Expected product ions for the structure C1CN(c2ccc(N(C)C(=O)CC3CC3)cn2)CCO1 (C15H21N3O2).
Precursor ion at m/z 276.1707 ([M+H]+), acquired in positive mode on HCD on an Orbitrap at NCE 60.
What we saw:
{55.0540 / 44, 80.0492 / 9, 96.0804 / 25, 108.0679 / 8, 109.0758 / 7, 121.0758 / 14, 122.0710 / 6, 125.0706 / 10, 135.0550 / 8, 135.0789 / 6, 137.0706 / 100, 148.0866 / 50, 149.0945 / 9, 150.1023 / 44, 181.0970 / 18, 192.1130 / 39}
